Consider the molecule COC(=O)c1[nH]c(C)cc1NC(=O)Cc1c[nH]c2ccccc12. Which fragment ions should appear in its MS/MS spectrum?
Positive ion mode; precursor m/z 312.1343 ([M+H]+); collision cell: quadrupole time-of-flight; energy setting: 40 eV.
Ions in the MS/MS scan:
95.0603;5,123.0555;32,130.0655;100
Collision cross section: 172.7
